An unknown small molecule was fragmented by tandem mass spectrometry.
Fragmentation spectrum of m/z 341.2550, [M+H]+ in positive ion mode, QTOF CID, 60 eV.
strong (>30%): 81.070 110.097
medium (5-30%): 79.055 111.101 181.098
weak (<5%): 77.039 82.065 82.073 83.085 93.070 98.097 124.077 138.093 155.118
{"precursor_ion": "C17H33N4O3+", "fragments": "110.097 C7H12N+; 81.070 C6H9+; 79.055 C6H7+", "formula": "C17H32N4O3", "smiles": "CCCNC(=O)NC(=O)CNC1(C(=O)N(CC)CC)CCCCC1"}
